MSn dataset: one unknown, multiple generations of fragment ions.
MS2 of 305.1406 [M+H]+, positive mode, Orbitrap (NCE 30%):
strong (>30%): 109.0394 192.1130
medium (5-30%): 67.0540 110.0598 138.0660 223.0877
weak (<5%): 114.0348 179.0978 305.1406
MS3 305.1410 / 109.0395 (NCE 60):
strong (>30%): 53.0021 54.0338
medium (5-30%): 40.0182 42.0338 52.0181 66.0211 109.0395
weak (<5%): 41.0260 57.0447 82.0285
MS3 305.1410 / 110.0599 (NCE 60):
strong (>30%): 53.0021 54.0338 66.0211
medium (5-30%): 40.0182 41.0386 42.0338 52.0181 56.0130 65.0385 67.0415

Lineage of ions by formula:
C15H18FN4O2+, minus C10H13FN2O gives C5H5N2O+
C15H18FN4O2+, minus C9H10FN3O gives C6H8NO+
Identify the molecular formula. C15H17FN4O2. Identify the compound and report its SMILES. Cn1nccc1C(=O)N1CCC(COc2ccc(F)cn2)C1. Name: 5-fluoro-2-{[1-(1-methyl-1H-pyrazole-5-carbonyl)pyrrolidin-3-yl]methoxy}pyridine.
